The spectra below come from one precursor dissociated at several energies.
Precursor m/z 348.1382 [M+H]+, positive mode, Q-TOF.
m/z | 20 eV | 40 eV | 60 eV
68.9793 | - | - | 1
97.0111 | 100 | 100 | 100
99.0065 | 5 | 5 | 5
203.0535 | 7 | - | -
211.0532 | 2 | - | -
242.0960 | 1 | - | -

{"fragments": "97.0111 C5H5S+", "formula": "C17H21N3O3S", "smiles": "CNC(=O)NC(=O)CN(C)Cc1ccc(OCc2cccs2)cc1", "name": "3-methyl-1-{2-[methyl({4-[(thiophen-2-yl)methoxy]phenyl}methyl)amino]acetyl}urea"}
